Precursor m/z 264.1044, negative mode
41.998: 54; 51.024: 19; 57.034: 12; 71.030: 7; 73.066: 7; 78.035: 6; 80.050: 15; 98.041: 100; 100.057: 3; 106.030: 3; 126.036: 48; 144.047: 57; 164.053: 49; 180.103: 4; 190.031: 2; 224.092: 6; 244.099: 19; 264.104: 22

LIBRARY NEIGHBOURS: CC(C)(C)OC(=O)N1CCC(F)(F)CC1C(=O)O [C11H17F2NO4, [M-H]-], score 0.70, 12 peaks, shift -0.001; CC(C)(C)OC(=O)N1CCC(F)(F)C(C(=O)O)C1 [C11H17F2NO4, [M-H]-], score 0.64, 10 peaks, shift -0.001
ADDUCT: [M-H]-
NEUTRAL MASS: 265.1126
FORMULA: C11H17F2NO4
FRAGMENTS: 144.047 C6H7FNO2-, 98.041 C5H5FN-, 41.998 CNO-
SMILES: CC1(C(=O)O)CC(F)(F)CN1C(=O)OC(C)(C)C
INSTRUMENT: Orbitrap ID-X, MSn scans merged into one pseudo-MS2
COLLISION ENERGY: stepped or merged NCE 20/30/40/60
